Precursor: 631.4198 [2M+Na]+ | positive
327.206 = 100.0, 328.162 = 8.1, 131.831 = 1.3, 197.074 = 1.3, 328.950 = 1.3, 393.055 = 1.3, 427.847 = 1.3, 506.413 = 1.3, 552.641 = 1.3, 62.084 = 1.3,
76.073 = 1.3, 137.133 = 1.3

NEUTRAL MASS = 304.2151
FORMULA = C18H28N2O2
SMILES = CC(Cc1ccc(O)cc1)NC(=O)N(C)C1CCCCCC1
INSTRUMENT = Bruker timsTOF Pro 2
COLLISION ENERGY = 60 eV
CCS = 242.7
